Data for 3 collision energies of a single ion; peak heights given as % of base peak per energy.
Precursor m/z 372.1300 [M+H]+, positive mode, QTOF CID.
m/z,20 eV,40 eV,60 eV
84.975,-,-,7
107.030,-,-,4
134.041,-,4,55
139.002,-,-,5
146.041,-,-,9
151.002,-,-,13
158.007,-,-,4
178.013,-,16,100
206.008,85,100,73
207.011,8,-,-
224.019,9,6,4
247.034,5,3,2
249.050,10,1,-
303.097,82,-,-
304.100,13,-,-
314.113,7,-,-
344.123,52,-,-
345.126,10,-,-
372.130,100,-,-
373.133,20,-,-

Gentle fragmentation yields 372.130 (C18H19FN5OS+) as the main ion, while stronger fragmentation makes 178.013 (C9H5FNS+) the main ion.
FRAGMENTS	303.097 C16H16FN2OS+, 249.050 C12H10FN2OS+, 206.008 C10H5FNOS+, 178.013 C9H5FNS+
FORMULA	C18H18FN5OS
SMILES	O=C(c1csc(-c2ccccc2F)n1)N1CCCC(Cn2ccnn2)C1
